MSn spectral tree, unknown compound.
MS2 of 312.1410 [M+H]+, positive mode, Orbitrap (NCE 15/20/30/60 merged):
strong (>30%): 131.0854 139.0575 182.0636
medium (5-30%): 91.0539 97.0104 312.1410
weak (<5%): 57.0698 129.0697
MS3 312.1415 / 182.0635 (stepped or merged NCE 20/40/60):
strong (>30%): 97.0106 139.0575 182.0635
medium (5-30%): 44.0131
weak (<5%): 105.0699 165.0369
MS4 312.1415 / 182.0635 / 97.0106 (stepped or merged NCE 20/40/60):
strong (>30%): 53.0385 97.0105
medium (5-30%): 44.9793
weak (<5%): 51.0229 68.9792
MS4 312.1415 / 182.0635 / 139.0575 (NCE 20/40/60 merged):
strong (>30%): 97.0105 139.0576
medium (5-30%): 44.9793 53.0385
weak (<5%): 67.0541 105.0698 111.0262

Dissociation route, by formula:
C19H22NOS+, minus C10H10 gives C9H12NOS+, minus C4H7NO gives C5H5S+
C19H22NOS+, minus C10H10 gives C9H12NOS+, minus CHNO gives C8H11S+
formula	C19H21NOS
smiles	N(C(=O)c1csc2c1CCCC2)C1CCCc2ccccc21
